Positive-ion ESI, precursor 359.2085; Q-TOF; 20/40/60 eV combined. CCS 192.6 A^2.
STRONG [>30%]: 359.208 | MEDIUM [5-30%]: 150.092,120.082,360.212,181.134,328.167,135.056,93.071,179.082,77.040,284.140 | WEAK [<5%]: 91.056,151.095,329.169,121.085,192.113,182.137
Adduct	[M+H]+
Neutral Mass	358.2005
Precursor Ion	C19H27N4O3+
Fragments	328.167 C18H22N3O3+, 181.134 C10H17N2O+, 150.092 C9H12NO+, 135.056 C7H7N2O+, 120.082 C8H10N+
Neutral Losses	CH5N (methylamine) to 328.167
Formula	C19H26N4O3
Rdbe	9
Groups	amide; methoxy; pyridine; pyrazole
Smiles	CC1OC(C)Cc2c(C(=O)N(C)Cc3ncc(C)c(OC)c3C)n[nH]c21
